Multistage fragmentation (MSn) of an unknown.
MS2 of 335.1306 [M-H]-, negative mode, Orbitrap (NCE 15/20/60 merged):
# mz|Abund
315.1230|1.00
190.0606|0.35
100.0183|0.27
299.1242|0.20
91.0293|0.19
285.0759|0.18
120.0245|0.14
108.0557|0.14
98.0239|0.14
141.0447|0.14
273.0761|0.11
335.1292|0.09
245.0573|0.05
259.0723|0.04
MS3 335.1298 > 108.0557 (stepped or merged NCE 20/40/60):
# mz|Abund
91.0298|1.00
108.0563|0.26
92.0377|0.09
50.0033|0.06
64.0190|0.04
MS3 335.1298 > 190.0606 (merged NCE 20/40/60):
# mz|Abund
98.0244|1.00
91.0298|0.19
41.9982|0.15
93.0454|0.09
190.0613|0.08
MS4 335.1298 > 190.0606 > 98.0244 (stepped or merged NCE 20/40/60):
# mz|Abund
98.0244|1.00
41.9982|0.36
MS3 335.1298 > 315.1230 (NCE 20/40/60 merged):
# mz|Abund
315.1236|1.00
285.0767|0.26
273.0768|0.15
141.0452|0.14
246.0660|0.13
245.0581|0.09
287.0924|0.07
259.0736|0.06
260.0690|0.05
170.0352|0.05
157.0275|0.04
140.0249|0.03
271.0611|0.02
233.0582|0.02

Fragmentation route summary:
C19H16FN4O- -(FH)-> C19H15N4O-
Molecular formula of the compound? C19H17FN4O. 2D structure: N#Cc1ccc(C(=O)NN=Cc2ccc(N3CCCC3)cc2)c(F)c1.
